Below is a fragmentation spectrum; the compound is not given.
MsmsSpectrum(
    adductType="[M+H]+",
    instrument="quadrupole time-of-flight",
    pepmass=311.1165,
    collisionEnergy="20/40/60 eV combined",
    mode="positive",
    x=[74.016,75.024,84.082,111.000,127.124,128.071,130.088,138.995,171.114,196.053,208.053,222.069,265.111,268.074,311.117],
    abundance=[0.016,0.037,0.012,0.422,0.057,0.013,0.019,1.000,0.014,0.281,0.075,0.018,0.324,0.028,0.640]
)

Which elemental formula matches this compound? C15H19ClN2O3. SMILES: C(=O)(c1ccc(Cl)cc1)N1CCCN(C(C)C(=O)O)CC1.
